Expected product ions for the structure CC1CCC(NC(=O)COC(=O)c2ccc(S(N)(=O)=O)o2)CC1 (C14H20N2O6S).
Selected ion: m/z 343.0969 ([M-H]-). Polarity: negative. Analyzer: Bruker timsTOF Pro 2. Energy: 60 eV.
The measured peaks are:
strong (>30%): 77.966 78.973 79.981
medium (5-30%): 61.971 63.962 79.958 98.024 111.009 117.997 140.109 145.991 170.119
CCS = 178.0
